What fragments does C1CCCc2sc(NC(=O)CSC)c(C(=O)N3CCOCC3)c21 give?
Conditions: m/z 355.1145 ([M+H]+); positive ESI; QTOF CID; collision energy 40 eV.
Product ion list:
# Big peaks, >30%
192.0486 [C10H10NOS+]
# Mid-size peaks, 5-30%
88.0757 [C4H10NO+]; 194.0459; 220.0433 [C11H10NO2S+]
# Small peaks, <5%
268.0456 [C12H14NO2S2+]
